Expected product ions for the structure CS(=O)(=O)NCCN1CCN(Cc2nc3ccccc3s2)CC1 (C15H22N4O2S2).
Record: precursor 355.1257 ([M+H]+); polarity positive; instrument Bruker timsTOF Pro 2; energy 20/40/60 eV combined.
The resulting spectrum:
- >30%: 355.127, 220.112, 98.084
- 5-30%: 141.126, 140.119, 111.092, 97.076, 83.061, 70.066
- <5%: 205.088, 123.092, 122.028
CCS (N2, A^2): 182.1
